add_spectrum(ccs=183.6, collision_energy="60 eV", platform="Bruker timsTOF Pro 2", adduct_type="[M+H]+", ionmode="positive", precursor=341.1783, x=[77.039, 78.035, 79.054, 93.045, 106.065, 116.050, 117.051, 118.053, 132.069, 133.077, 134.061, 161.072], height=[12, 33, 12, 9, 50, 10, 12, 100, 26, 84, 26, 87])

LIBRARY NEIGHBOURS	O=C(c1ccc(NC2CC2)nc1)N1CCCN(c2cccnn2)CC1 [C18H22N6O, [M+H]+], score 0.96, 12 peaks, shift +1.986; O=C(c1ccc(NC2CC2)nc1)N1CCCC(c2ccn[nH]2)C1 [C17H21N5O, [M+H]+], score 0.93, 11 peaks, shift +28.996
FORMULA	C19H21FN4O
GROUPS	amide; aniline nitrogen; benzene ring; pyridine; pyrrolidine; aryl fluoride
SMILES	O=C(Nc1c(F)cccc1N1CCCC1)c1ccc(NC2CC2)nc1
